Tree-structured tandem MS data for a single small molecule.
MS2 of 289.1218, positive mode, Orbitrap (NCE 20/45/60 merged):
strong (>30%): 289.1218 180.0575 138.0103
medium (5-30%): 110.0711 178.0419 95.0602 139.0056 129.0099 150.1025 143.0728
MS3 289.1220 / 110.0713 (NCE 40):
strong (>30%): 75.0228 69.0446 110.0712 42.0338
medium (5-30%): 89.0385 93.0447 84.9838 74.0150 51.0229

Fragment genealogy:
C15H18ClN4+, minus C10H10ClN gives C5H8N3+
{"adduct": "[M+H]+", "formula": "C15H17ClN4", "smiles": "Cc1nccc(NC2CCN(c3ccc(Cl)cc3)C2)n1"}
